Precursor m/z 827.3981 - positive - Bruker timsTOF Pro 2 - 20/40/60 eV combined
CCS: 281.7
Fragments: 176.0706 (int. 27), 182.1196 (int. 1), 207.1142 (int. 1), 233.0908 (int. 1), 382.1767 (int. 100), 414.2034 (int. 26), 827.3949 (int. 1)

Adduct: [2M+H]+
Neutral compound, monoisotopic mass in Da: 413.1951
Which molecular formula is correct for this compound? C22H27N3O5
Can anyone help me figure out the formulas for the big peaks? 414.2034 C22H28N3O5+; 382.1767 C21H24N3O4+; 176.0706 C10H10NO2+
Structure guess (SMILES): CCCc1c(C(=O)Nc2ccc(OC)c(N3CCCC3=O)c2)[nH]c(C)c1C(=O)OC
Best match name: methyl 5-{[4-methoxy-3-(2-oxopyrrolidin-1-yl)phenyl]carbamoyl}-2-methyl-4-propyl-1H-pyrrole-3-carboxylate
